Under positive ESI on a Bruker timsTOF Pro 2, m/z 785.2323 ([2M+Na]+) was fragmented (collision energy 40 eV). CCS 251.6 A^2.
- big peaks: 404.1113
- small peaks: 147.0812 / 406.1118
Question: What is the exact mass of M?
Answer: 381.1210
Question: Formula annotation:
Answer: C19H21F2NO3S
Question: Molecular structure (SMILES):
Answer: CCN(Cc1c(F)cccc1F)S(=O)(=O)CCc1ccc2c(c1)CCO2
